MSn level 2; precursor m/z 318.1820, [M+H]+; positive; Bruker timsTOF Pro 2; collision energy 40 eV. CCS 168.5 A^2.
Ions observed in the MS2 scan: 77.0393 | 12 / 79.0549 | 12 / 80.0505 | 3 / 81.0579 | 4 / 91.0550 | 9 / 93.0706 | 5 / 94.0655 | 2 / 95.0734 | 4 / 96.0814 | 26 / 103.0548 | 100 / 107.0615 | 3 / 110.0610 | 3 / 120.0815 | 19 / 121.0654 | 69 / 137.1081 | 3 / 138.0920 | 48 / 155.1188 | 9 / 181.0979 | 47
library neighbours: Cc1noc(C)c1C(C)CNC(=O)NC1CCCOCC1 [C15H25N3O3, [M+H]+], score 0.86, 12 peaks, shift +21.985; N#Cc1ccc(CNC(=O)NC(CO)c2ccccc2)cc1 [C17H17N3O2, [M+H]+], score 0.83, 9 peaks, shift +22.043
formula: C17H23N3O3
fragments: 181.0979 C9H13N2O2+, 138.0920 C8H12NO+, 121.0654 C8H9O+, 103.0548 C8H7+, 96.0814 C6H10N+
diagnostic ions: 91.0550 = benzyl/tropylium, 77.0393 = phenyl
smiles: Cc1noc(C)c1C(C)CNC(=O)NC(CO)c1ccccc1
